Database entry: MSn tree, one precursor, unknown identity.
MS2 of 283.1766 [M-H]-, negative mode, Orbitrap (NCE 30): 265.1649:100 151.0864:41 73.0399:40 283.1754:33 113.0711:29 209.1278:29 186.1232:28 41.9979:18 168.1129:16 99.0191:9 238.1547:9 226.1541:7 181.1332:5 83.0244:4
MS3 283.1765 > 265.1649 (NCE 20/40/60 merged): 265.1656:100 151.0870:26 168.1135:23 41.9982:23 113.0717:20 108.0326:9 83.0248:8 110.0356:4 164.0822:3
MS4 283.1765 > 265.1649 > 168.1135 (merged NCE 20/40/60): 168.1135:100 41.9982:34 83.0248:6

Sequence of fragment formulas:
C13H23N4O3- -(H2O)-> C13H21N4O2- -(C5H7NO)-> C8H14N3O-
Question: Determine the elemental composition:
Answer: C13H24N4O3
Question: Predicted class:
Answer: Carboxylic acids and derivatives / Amino acids, peptides, and analogues
Question: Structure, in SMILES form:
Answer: CC(C)CC(NC(=O)C1CCCN1)C(=O)NCC(N)=O
Question: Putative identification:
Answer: Melanostatin
